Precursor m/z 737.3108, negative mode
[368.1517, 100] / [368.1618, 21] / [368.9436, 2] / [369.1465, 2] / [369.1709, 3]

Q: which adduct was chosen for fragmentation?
[2M-H]-
exact_mass_neutral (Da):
369.1601
Formula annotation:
C19H20FN5O2
Instrument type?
Bruker timsTOF Pro 2
Energy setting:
20 eV
Collision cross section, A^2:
261.9
